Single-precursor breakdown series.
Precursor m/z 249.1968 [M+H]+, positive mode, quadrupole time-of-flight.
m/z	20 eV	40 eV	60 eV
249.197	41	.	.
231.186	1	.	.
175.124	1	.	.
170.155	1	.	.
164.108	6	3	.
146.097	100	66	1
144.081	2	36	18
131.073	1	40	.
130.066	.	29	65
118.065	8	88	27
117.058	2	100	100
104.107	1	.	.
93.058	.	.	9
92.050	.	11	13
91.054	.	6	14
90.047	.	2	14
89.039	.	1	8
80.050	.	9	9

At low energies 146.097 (C10H12N+) dominates the spectrum; 117.058 (C8H7N+) does so at high energies.
Fragments	146.097 C10H12N+; 144.081 C10H10N+; 131.073 C9H9N+; 130.066 C9H8N+; 118.065 C8H8N+; 117.058 C8H7N+; 92.050 C6H6N+; 90.047 C7H6+
Formula	C15H24N2O
Smiles	CC(C)C(O)CNC(c1ccccn1)C1CCC1
